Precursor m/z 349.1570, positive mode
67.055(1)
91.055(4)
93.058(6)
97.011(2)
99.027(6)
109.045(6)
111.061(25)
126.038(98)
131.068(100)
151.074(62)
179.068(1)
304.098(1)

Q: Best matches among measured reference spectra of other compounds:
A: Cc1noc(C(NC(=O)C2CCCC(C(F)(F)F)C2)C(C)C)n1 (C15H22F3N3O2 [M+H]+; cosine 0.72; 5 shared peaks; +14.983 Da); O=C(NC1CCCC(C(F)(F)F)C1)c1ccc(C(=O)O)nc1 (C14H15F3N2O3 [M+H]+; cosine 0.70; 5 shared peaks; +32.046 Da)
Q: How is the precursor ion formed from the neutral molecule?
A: [M+H]+
Q: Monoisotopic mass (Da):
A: 348.1483
Q: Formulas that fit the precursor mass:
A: C11H21FN8O2S (+1.4 ppm), C16H23F3N2OS (+4.0 ppm), C15H25ClF4O2 (+5.2 ppm), C13H22ClFN6O2 (+5.9 ppm), C15H22F6O2 (-7.7 ppm); 67 CHNOPSFCl formulas within 10 ppm
Q: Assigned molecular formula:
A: C16H23F3N2OS
Q: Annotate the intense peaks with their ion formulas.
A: 151.074 C7H10F3+, 131.068 C7H9F2+, 109.045 C7H6F+
Q: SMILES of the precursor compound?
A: CN(C)C(CNC(=O)C1CCCC(C(F)(F)F)C1)c1ccsc1
Q: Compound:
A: N-[2-(dimethylamino)-2-(thiophen-3-yl)ethyl]-3-(trifluoromethyl)cyclohexane-1-carboxamide
Q: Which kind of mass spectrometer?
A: Bruker timsTOF Pro 2
Q: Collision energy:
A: 40 eV
Q: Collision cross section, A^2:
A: 182.1
